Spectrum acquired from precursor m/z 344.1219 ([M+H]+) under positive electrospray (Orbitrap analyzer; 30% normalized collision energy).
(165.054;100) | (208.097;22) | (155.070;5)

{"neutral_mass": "343.1144", "formula": "C15H16F3N3O3", "precursor_ion": "C15H17F3N3O3+", "smiles": "COc1cc(OC)cc(C(=O)NCCn2ccc(C(F)(F)F)n2)c1"}
